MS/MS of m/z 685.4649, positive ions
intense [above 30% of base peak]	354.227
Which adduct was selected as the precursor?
[2M+Na]+
Elemental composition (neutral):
C18H29N5O
Note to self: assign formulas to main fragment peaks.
354.227 C18H29N5NaO+
Instrument:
Bruker timsTOF Pro 2
Which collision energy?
40 eV
Collision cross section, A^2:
261.1
